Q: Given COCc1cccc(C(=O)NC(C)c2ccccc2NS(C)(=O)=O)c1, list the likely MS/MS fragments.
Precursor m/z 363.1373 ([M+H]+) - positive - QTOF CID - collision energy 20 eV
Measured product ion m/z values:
119.0736 [89] C8H9N+
149.0606 [13] C9H9O2+
166.0872 [21] C9H12NO2+
198.0592 [100] C9H12NO2S+
252.1258 [2]
314.0850 [9] C17H16NO3S+
363.1375 [3] C18H23N2O4S+
